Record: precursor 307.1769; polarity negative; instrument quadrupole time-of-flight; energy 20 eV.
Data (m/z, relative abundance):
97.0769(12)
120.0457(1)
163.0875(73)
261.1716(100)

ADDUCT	[M+HCOO]-
NEUTRAL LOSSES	CH2O2 (formic acid from the adduct) to 261.1716
FORMULA	C14H22N4O
SMILES	CCC(C)NC(N)=NCCNC(=O)c1ccccc1
